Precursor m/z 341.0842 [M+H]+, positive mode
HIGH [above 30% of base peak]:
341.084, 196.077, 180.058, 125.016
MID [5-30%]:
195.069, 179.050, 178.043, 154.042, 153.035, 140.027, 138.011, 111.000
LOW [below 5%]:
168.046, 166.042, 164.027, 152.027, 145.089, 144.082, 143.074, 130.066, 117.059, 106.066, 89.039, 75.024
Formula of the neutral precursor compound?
C14H17ClN4O2S
Can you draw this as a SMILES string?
Cn1nccc1S(=O)(=O)NC1CCN(c2ccc(Cl)cc2)C1
Instrument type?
Bruker timsTOF Pro 2
Energy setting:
20/40/60 eV combined
Collision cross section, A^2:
176.5
